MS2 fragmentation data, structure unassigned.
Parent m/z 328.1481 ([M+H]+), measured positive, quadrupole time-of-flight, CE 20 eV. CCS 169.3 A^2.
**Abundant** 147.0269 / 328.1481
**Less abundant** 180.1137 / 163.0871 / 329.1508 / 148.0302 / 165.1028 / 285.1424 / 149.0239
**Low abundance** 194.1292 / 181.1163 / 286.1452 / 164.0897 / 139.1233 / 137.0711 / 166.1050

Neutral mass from [M+H]+: 328.1481 - 1.0073 = 327.1408 Da.
The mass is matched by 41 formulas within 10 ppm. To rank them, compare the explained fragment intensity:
C18H21N3OS +0.9 ppm, 82%
C15H22FN3O2S -2.6 ppm, 82%
C15H25N3OS2 -9.4 ppm, 77%
Equal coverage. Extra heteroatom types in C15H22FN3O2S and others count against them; C18H21N3OS stands (+0.9 ppm, RDBE 10).
Explained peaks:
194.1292 C10H16N3O+, loss of C8H6S
180.1137 C9H14N3O+, loss of C9H8S
165.1028 C9H13N2O+, loss of C9H9NS
163.0871 C9H11N2O+, loss of C9H11NS
147.0269 C9H7S+, loss of C9H15N3O
Structural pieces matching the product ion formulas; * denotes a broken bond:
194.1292 *CNC(=O)N1CCC(N2CC=CC2)C1
180.1137 *NC(=O)N1CCC(N2CC=CC2)C1
165.1028 *C(=O)N1CCC(N2CC=CC2)C1
163.0871 *C(=O)N1CCC(N2CC=CC2)C1
Note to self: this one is O=C(NCc1csc2ccccc12)N1CCC(N2CC=CC2)C1, C18H21N3OS.
